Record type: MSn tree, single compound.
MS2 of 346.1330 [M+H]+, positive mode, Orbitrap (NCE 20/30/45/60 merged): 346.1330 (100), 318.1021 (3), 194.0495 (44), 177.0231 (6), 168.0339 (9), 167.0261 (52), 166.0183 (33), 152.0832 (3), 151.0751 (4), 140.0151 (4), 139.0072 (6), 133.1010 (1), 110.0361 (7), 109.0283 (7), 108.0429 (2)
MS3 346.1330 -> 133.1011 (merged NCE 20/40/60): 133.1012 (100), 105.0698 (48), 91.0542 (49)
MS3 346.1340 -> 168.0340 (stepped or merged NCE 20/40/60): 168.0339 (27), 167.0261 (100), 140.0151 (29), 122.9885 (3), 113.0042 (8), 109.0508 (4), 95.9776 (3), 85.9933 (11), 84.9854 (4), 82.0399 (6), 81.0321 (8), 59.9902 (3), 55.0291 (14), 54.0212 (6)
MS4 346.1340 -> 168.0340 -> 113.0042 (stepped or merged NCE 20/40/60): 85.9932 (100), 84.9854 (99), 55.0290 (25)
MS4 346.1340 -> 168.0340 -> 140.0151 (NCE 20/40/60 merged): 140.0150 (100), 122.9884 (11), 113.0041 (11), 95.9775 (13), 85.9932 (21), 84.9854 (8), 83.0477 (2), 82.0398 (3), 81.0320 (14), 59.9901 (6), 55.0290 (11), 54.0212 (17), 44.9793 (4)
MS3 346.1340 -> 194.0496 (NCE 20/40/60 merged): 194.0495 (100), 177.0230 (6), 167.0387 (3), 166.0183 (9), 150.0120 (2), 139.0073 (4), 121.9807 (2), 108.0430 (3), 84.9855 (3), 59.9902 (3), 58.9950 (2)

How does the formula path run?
C16H20N5O2S+ -(C6H7N5O2S)-> C10H13+
C16H20N5O2S+ -(C11H14O2)-> C5H6N5S+ -(CH2N)-> C4H4N4S+
C16H20N5O2S+ -(C9H12O2)-> C7H8N5S+
Question: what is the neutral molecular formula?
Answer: C16H19N5O2S
Question: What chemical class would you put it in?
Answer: Imidazopyrimidines / Purines and purine derivatives
Question: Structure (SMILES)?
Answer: CCCOc1ccc(OCCSc2nc3ncnc(N)c3[nH]2)cc1
